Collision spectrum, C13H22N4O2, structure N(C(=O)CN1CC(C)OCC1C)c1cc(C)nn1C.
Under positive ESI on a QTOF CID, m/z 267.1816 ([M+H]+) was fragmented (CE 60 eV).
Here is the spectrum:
70.0653	77
84.0813	18
85.0885	9
86.0601	16
95.0733	13
98.0967	19
110.0970	36
128.1074	100
CCS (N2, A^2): 165.6
